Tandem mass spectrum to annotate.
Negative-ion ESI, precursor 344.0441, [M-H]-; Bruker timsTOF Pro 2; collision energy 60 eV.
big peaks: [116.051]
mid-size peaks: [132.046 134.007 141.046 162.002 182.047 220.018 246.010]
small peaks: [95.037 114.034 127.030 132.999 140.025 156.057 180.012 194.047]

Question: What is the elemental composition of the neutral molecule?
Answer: C12H10F3N5O2S
Question: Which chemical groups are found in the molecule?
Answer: aniline nitrogen; nitrile; sulfonamide; benzene ring; trifluoromethyl
Question: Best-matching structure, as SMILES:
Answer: O=S(=O)(Nc1ncn(CC(F)(F)F)n1)c1cc(C#N)ccc1C
